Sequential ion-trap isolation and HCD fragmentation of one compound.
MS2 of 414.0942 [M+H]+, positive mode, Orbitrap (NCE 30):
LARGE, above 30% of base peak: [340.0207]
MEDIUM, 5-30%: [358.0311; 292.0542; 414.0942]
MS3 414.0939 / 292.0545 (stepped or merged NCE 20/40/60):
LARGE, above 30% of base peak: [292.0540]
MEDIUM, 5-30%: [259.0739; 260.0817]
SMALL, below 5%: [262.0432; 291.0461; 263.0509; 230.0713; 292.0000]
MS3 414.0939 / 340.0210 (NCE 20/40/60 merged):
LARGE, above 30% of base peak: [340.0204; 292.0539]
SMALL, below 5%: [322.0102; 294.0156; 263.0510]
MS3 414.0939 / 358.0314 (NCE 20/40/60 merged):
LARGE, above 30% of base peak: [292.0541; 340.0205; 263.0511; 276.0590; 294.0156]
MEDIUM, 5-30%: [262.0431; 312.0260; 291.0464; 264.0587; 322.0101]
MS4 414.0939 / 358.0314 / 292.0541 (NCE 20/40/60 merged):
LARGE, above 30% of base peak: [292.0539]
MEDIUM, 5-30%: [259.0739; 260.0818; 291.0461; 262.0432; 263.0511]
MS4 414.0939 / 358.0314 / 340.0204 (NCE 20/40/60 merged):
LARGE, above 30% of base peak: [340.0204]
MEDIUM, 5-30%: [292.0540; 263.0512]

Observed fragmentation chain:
C20H20N3O3S2+, minus C4H10O2S gives C16H10N3OS+
C20H20N3O3S2+, minus C4H10O gives C16H10N3O2S2+
C20H20N3O3S2+, minus C4H8 gives C16H12N3O3S2+, minus H2O2S gives C16H10N3OS+
C20H20N3O3S2+, minus C4H8 gives C16H12N3O3S2+, minus H2O gives C16H10N3O2S2+
formula: C20H19N3O3S2
smiles: CC(C)(C)S(=O)(=O)c1cc2c(Nc3ccc4scnc4c3)ccnc2cc1O
